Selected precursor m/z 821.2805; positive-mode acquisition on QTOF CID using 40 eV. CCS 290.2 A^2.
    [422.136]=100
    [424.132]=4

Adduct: [2M+Na]+
Neutral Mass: 399.1462
Formula: C20H22ClN5O2
